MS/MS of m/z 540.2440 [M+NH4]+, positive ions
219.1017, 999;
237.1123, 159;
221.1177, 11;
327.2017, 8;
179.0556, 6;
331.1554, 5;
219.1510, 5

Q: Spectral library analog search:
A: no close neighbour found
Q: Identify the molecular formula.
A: C26H34O11
Q: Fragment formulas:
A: 237.1123 C13H17O4+, 219.1017 C13H15O3+
Q: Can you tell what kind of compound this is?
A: Lignans, neolignans and related compounds / Lignan glycosides
Q: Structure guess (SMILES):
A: COc1cc(C2c3cc(O)c(OC)cc3CC(COC3OC(CO)C(O)C(O)C3O)C2CO)ccc1O
Q: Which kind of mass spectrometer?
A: Orbitrap ID-X
Q: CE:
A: NCE 15
